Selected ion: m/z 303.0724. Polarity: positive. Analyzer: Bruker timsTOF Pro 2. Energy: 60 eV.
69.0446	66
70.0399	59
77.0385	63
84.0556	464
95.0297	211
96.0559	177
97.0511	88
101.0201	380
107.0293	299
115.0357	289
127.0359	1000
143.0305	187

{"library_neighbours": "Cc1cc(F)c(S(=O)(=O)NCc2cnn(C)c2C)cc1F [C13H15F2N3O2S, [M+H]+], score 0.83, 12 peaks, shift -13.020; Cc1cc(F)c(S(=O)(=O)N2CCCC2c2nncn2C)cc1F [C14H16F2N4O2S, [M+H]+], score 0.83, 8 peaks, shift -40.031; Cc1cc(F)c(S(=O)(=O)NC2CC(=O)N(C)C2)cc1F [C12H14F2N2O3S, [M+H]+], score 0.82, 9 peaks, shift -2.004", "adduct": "[M+H]+", "formula": "C11H12F2N4O2S", "diagnostic_ions": "77.0385 = phenyl", "smiles": "Cc1cc(S(=O)(=O)NCc2nncn2C)c(F)cc1F"}
